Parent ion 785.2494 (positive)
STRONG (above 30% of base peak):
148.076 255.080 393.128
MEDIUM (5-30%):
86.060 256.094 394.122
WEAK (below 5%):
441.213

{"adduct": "[2M+H]+", "formula": "C19H21FN2O4S", "smiles": "CC(=O)NCc1ccc(S(=O)(=O)N2CCOCC2c2cccc(F)c2)cc1", "instrument": "Bruker timsTOF Pro 2", "collision_energy": "20/40/60 eV combined", "ccs": "261.5"}
